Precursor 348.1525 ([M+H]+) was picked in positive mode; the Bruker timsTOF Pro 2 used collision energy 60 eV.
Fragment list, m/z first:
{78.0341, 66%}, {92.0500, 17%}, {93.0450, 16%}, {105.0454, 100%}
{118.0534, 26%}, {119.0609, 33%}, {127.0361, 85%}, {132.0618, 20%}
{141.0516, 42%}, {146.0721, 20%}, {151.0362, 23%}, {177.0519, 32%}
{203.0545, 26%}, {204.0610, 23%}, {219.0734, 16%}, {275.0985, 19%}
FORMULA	C18H19F2N3O2
SMILES	CCNC(=O)c1cc(N2CCOC(c3ccc(F)c(F)c3)C2)ccn1
